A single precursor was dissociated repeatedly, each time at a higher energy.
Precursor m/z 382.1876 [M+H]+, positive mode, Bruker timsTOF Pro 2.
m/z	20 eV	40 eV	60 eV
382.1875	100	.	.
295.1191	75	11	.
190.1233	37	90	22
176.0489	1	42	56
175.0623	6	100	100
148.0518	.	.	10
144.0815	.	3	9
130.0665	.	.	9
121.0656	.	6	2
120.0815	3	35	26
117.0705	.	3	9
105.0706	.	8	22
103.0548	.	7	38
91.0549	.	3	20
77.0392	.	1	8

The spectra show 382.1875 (C20H24N5O3+) as the strongest signal at low energy, with 175.0623 (C8H7N4O+) taking its place at high energy.
1. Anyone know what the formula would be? C20H23N5O3
2. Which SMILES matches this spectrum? Cn1ncc2c(O)c(C(=O)NC(CN3CCOCC3)c3ccccc3)cnc21
3. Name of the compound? 4-hydroxy-1-methyl-N-[2-(morpholin-4-yl)-1-phenylethyl]-1H-pyrazolo[3,4-b]pyridine-5-carboxamide
